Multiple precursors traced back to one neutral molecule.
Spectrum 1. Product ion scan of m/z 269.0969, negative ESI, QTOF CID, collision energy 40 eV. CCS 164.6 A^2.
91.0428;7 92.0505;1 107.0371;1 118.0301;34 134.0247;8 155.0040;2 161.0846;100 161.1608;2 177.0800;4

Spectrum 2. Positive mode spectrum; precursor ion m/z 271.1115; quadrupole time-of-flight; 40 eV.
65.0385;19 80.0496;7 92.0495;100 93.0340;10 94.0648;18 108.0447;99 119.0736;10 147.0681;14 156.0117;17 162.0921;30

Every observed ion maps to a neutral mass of 270.1042 from 269.0969 as [M-H]-, 270.1042 from 271.1115 as [M+H]+.
Question: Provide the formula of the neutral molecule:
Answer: C12H18N2O3S
Question: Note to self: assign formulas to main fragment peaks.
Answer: from the [M-H]- precursor, 161.0846 C10H11NO-; 118.0301 C7H4NO-; 91.0428 C6H5N-
Question: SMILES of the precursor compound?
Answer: CN(C)S(=O)(=O)c1ccc(NC(=O)CCC)cc1
Question: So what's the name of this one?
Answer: N-[4-(dimethylsulfamoyl)phenyl]butanamide
